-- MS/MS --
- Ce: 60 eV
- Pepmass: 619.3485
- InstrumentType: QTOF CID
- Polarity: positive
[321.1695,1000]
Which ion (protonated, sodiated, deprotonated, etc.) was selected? [2M+Na]+
Neutral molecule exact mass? 298.1794
Anyone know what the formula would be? C17H22N4O
Which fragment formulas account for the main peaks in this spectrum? 321.1695 C17H22N4NaO+
Degrees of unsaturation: 9
